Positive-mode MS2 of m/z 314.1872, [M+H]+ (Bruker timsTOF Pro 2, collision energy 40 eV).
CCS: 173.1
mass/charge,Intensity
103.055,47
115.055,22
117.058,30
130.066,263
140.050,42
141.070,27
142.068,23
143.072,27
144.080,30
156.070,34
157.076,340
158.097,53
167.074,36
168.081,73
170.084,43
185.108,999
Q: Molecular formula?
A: C18H23N3O2
Q: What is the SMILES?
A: C(c1cn(CC)nc1-c1ccccc1)N1CCCC1CC(=O)O
